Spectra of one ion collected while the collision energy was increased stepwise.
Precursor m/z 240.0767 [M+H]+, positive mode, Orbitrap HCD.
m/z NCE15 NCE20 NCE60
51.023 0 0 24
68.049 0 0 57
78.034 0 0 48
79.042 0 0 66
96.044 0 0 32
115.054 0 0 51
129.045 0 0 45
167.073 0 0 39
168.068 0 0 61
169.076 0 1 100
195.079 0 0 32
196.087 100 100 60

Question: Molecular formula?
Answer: C13H9N3O2
Question: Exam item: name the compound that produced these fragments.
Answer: 3-(1H-indazol-1-yl)pyridine-2-carboxylic acid
Question: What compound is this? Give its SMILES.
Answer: O=C(O)c1ncccc1-n1ncc2ccccc21
